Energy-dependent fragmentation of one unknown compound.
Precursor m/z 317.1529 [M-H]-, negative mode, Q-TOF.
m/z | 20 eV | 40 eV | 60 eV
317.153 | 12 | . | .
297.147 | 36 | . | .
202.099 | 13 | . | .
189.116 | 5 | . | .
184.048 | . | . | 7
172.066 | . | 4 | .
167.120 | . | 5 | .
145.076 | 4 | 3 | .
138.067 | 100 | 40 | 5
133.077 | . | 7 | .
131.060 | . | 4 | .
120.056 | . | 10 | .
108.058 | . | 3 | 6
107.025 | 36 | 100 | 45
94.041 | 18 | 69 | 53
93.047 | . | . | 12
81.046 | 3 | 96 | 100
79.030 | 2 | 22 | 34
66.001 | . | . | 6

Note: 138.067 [C6H8N3O-] is the top peak at low CE, replaced by 81.046 [C4H5N2-] once the energy is high.
FRAGMENTS: 297.147 C15H17N6O-, 202.099 C11H12N3O-, 138.067 C6H8N3O-, 120.056 C6H6N3-, 107.025 C5H3N2O-, 94.041 C4H4N3-, 81.046 C4H5N2-, 79.030 C4H3N2-
FORMULA: C15H19FN6O
NAME: N-{[(2S,4S)-4-fluoro-1-(pyridazin-3-yl)pyrrolidin-2-yl]methyl}-N-methyl-2-(1H-pyrazol-5-yl)acetamide
SMILES: CN(CC1CC(F)CN1c1cccnn1)C(=O)Cc1ccn[nH]1
